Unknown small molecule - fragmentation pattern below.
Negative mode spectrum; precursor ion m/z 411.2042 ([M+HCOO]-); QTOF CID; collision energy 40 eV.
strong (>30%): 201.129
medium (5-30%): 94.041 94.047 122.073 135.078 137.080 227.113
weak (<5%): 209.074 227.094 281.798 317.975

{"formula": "C21H26N4O2", "smiles": "CC(C)c1ccc2c(c1)C1(CCO2)CC1C(=O)N1CCn2cnnc2C1C"}
